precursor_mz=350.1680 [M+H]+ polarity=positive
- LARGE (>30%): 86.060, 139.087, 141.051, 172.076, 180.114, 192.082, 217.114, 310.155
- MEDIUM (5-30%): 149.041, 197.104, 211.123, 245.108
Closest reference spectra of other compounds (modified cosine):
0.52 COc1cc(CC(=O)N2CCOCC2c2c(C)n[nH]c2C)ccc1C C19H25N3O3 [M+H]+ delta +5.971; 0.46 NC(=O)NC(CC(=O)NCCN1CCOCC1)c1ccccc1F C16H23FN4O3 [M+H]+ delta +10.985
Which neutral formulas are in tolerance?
C19H25FNO2P (+0.1 ppm), C9H23F3N7O2P (+1.2 ppm), C18H21F2N3O2 (+1.5 ppm), C11H18F3N9O (+6.0 ppm); 53 CHNOPSFCl formulas within 10 ppm
State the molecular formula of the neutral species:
C18H21F2N3O2
Moieties:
amide; benzene ring; morpholine; pyrazole
Tentative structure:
Cc1n[nH]c(C)c1C1COCCN1C(=O)Cc1cccc(C(F)F)c1
Instrument:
Bruker timsTOF Pro 2
Energy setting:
40 eV
CCS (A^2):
170.7
